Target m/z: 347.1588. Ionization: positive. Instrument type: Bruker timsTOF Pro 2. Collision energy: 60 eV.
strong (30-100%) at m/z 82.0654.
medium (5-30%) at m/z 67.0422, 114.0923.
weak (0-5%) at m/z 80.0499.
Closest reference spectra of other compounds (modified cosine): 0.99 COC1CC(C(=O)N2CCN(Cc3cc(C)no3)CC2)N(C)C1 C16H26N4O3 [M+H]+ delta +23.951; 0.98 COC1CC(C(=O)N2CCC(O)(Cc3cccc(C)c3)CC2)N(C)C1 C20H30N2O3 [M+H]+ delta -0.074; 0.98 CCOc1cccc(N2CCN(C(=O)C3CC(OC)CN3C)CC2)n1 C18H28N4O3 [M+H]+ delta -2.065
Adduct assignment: [M+H]+
Candidate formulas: C12H23N6O4P (-0.9 ppm), C16H21F3N2O3 (+3.2 ppm), C24H23Cl (+7.8 ppm), C15H29ClF2O2S (-8.6 ppm), C22H19FN2O (+9.8 ppm); 66 CHNOPSFCl formulas within 10 ppm
Neutral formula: C16H21F3N2O3
MS2 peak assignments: 114.0923 C6H12NO+; 82.0654 C5H8N+; 67.0422 C4H5N+
What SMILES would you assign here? COC1CC(C(=O)NCCOc2ccccc2C(F)(F)F)N(C)C1
